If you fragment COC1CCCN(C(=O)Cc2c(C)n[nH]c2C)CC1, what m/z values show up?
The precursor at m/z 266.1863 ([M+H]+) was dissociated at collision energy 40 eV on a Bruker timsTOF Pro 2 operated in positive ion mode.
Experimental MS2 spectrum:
m/z:
109.076,98.097,137.071,68.050,81.070
Height:
1.00,0.20,0.12,0.04,0.02
CCS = 166.2
